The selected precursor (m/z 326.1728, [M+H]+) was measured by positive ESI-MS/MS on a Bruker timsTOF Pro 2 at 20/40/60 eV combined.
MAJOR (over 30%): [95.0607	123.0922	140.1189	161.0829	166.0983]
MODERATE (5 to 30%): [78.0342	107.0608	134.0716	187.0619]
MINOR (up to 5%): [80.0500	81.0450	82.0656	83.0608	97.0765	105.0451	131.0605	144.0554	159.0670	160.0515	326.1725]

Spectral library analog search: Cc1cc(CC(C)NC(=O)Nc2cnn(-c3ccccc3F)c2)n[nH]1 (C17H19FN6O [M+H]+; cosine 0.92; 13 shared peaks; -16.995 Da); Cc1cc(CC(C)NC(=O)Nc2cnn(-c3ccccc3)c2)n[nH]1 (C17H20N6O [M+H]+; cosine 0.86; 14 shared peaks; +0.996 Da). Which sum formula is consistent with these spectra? C16H19N7O. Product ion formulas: 187.0619 C9H7N4O+, 166.0983 C8H12N3O+, 161.0829 C8H9N4+, 140.1189 C7H14N3+, 134.0716 C7H8N3+, 123.0922 C7H11N2+, 107.0608 C6H7N2+, 95.0607 C5H7N2+. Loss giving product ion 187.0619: C7H13N3. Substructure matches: urea; pyridine; pyrazole. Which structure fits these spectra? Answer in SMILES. Cc1cc(CC(C)NC(=O)Nc2cnn(-c3ccccn3)c2)n[nH]1.
